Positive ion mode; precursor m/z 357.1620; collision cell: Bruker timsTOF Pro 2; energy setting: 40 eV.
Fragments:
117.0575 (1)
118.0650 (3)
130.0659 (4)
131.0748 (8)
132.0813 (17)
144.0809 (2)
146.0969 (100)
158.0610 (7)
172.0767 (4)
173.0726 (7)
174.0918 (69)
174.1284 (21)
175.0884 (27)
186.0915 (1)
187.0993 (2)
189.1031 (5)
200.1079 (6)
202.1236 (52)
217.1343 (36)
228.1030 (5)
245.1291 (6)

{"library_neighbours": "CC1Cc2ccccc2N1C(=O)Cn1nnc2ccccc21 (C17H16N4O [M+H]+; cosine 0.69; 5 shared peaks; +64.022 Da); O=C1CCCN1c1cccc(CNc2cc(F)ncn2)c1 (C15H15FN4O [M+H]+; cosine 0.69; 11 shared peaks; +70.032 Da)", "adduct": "[M+H]+", "neutral_mass": "356.1536", "formula": "C20H21FN2O3", "fragments": "174.0918 C11H12NO+; 146.0969 C10H12N+; 132.0813 C9H10N+", "groups": "amide; benzene ring; aryl fluoride", "smiles": "CC(C)(Oc1ccc(F)cc1)C(=O)N1CCCc2c(C(N)=O)cccc21"}
